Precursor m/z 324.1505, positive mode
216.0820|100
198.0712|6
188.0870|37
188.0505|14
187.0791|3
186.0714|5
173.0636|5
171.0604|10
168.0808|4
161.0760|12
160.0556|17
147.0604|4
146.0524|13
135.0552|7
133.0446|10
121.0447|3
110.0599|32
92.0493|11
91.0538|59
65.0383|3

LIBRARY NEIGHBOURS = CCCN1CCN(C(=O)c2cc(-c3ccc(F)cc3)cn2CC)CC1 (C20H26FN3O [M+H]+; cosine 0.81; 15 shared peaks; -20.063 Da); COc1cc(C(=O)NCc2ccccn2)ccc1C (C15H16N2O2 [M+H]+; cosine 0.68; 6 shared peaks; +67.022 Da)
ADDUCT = [M+H]+
FORMULA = C19H18FN3O
GROUPS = amide, benzene ring, pyridine, aryl fluoride
SMILES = c1cccc(CNC(=O)c2cc(-c3ccc(F)cc3)cn2CC)n1
NAME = 1-ETHYL-4-(4-FLUOROPHENYL)-N-[(PYRIDIN-2-YL)METHYL]-1H-PYRROLE-2-CARBOXAMIDE
INSTRUMENT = Orbitrap ID-X
COLLISION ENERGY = NCE 60
